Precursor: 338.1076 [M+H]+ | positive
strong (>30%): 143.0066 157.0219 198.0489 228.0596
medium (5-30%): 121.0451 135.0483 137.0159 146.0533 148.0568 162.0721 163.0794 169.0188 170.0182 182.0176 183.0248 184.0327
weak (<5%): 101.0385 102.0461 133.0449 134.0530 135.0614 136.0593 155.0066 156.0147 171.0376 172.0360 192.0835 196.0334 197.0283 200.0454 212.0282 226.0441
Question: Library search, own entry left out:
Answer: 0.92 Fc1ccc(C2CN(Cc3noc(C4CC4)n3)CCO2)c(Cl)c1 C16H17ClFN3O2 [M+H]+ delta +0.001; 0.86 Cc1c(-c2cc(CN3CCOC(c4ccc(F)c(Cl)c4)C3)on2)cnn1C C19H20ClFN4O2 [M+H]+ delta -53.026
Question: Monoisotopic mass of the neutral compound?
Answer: 337.0993
Question: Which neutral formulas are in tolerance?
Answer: C16H17ClFN3O2 (+2.9 ppm), C15H25Cl2NOS (-9.1 ppm), C9H22ClFN3O5P (+10.0 ppm); 74 CHNOPSFCl formulas within 10 ppm
Question: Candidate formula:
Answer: C16H17ClFN3O2
Question: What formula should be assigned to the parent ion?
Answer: C16H18ClFN3O2+
Question: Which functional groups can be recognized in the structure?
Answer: tertiary amine; benzene ring; morpholine; aryl fluoride; aryl chloride
Question: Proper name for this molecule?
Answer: 2-(3-chloro-4-fluorophenyl)-4-[(5-cyclopropyl-1,2,4-oxadiazol-3-yl)methyl]morpholine
Question: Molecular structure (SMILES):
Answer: Fc1ccc(C2CN(Cc3noc(C4CC4)n3)CCO2)cc1Cl
Question: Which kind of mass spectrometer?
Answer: Bruker timsTOF Pro 2
Question: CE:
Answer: 40 eV
Question: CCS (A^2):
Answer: 183.4
